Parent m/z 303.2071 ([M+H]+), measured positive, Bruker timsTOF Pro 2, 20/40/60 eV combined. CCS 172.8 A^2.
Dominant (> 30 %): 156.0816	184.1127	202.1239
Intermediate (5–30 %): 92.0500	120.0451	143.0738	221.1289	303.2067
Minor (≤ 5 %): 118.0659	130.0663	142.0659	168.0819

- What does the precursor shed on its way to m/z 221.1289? C6H10
- Identify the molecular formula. C18H26N2O2
- Does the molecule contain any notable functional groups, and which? amide, alcohol, aniline nitrogen, benzene ring, pyrrolidine
- Can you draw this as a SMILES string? N1(C(=O)c2ccccc2NC2CCCCC2)CCC(C)(O)C1
